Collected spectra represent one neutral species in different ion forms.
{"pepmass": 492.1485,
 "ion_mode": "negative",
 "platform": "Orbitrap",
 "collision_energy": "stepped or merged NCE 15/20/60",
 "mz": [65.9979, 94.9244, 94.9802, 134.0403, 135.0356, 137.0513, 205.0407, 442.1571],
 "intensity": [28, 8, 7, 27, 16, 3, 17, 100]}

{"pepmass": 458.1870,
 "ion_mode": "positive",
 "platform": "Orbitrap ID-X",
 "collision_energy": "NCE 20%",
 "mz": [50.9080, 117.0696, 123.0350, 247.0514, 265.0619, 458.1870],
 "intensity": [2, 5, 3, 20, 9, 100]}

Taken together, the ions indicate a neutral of 457.1791 from 492.1485 as [M+Cl]-; 457.1797 from 458.1870 as [M+H]+.
Q: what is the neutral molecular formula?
C27H24FN3O3
Assign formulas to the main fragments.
from the [M+Cl]- precursor, 442.1571 C26H21FN3O3-
Resolved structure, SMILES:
COc1cc(=O)n(-c2ccc(F)cc2)nc1C(=O)NCCC(c1ccccc1)c1ccccc1
